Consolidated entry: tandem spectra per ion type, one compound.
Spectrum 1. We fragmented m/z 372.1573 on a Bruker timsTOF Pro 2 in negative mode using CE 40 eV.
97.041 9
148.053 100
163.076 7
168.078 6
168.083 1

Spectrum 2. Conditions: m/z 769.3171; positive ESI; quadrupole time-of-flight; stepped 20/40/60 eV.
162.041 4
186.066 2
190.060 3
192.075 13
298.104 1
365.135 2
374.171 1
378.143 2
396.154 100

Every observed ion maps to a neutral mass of 373.1646 from 372.1573 as [M-H]-; 373.1639 from 769.3171 as [2M+Na]+.
- Which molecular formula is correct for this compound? C19H23N3O5
- Main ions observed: from the [2M+Na]+ precursor, 396.154 C19H23N3NaO5+, 192.075 C7H11N3NaO2+, 190.060 C7H9N3NaO2+
- Assigned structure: c1(OCC(=O)N(C)CC(=O)Nc2cc(C)on2)ccc(C=CC)cc1OC
